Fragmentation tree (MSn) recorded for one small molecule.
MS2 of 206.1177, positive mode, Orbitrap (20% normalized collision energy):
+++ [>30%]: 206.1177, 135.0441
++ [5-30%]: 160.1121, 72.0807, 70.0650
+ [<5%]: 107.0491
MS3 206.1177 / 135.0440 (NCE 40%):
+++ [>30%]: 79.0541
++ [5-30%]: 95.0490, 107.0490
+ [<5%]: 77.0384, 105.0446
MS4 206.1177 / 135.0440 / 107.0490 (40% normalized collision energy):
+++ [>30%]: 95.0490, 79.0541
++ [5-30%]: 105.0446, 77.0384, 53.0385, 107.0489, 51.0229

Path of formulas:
C12H16NO2+, minus C4H9N gives C8H7O2+, minus CO gives C7H7O+
Q: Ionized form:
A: [M+H]+
Q: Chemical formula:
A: C12H15NO2
Q: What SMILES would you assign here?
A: c1ccccc1C(C(=O)O)N1CCCC1
